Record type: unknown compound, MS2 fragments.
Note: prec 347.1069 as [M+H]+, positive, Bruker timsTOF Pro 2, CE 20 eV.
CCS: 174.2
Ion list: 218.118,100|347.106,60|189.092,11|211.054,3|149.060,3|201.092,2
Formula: C17H18N2O4S
Smiles: O=C(O)c1csc(CN2CCCC2c2cccc3c2OCCO3)n1
